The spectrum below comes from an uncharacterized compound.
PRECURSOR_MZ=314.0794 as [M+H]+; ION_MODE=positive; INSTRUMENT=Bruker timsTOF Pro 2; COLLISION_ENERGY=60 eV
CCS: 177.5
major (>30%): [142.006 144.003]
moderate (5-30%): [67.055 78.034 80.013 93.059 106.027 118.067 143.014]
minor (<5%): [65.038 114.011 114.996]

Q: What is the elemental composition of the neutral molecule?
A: C14H16ClNO5
Q: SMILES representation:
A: O=C(O)COc1ccc(NC(=O)C2CCOCC2)cc1Cl
Q: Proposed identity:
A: 2-[2-chloro-4-(oxane-4-amido)phenoxy]acetic acid
